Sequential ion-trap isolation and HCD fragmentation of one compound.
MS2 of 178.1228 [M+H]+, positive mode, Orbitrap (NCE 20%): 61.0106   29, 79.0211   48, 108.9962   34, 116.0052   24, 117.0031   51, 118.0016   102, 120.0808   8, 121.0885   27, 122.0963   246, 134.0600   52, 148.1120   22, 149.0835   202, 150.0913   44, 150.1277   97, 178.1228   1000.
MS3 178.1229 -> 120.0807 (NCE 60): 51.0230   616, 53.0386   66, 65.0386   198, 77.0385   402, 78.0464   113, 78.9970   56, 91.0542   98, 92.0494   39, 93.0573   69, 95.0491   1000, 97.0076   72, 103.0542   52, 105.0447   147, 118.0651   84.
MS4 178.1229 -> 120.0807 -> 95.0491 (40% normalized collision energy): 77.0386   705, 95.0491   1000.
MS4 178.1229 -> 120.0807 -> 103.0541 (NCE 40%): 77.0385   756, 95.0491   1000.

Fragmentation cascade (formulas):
C11H16NO+ -(C3H6O)-> C8H10N+ -(H3N)-> C8H7+
1. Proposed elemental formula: C11H15NO
2. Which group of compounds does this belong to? Benzene and substituted derivatives / Benzoyl derivatives
3. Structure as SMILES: c1(C=O)ccc(N(CC)CC)cc1
4. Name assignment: 4-(Diethylamino)benzaldehyde
